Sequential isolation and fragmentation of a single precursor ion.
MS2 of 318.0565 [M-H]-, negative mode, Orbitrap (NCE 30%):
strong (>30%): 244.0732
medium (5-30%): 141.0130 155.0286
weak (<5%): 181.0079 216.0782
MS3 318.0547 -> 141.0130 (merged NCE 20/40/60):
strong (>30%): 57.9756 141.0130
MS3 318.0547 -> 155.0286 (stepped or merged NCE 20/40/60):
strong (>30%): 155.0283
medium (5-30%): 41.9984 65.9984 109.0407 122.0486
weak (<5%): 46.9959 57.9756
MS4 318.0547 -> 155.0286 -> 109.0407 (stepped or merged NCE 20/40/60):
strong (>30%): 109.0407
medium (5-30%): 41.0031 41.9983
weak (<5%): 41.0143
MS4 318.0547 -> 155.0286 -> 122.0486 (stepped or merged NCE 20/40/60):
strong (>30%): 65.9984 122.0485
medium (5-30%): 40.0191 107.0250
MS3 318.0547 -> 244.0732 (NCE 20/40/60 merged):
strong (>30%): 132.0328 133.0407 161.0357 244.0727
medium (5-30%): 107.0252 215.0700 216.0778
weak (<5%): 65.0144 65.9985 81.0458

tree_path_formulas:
C14H12N3O4S- -(C9H7NO3)-> C5H5N2OS-
C14H12N3O4S- -(C8H5NO3)-> C6H7N2OS- -(CH2S)-> C5H5N2O-
C14H12N3O4S- -(C8H5NO3)-> C6H7N2OS- -(HS)-> C6H6N2O-
Elemental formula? C14H13N3O4S. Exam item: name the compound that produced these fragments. N-(1,3-benzodioxol-5-yl)-2-[(4-hydroxy-6-methyl-2-pyrimidinyl)sulfanyl]acetamide. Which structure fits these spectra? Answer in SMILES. C(=O)(CSc1nc(=O)cc(C)[nH]1)Nc1ccc2c(c1)OCO2.
